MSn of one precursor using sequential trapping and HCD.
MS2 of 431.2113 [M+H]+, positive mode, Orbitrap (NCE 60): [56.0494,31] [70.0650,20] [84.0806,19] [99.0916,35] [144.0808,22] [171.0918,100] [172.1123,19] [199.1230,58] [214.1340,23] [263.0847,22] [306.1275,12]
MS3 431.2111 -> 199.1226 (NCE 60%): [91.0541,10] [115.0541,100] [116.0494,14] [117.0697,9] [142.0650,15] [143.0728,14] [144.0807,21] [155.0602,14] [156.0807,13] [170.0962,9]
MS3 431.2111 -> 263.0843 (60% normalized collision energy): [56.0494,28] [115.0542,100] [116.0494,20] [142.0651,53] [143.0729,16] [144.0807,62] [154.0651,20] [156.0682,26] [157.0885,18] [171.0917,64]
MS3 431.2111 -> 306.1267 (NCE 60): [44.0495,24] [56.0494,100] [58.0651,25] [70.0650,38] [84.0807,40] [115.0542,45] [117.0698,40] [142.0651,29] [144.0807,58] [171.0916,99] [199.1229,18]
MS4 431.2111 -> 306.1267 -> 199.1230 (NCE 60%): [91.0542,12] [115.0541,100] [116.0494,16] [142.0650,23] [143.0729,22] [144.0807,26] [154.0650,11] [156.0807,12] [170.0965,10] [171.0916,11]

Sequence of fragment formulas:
C22H31N4O3S+ -(C9H16N2O)-> C13H15N2O2S+
C22H31N4O3S+ -(C7H11NO)-> C15H20N3O2S+ -(C2H5NO2S)-> C13H15N2+
formula	C22H30N4O3S
smiles	CC1=C(c2ccccc2)S(=O)(=O)N=C1N1CCCN(C(=O)NC2CCCCC2)CC1
name	N-CYCLOHEXYL-4-(4-METHYL-1,1-DIOXIDO-5-PHENYL-3-ISOTHIAZOLYL)-1,4-DIAZEPANE-1-CARBOXAMIDE
